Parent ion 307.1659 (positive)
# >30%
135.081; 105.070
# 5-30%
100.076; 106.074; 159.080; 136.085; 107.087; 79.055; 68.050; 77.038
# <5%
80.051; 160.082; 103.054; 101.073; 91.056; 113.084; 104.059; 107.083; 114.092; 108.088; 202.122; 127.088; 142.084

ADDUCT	[M+H]+
CANDIDATE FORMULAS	C16H22N2O4 (+2.2 ppm), C19H21F3 (-3.0 ppm), C9H19FN8O3 (+7.2 ppm), C15H25F2O2P (+8.5 ppm); 24 CHNOPSFCl formulas within 10 ppm
FORMULA	C16H22N2O4
RDBE	7
GROUPS	amide, methoxy, benzene ring, pyrrolidine
SMILES	COC1CC(C(N)=O)N(C(=O)COc2cc(C)ccc2C)C1
INSTRUMENT	Bruker timsTOF Pro 2
COLLISION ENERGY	40 eV
CCS	170.0
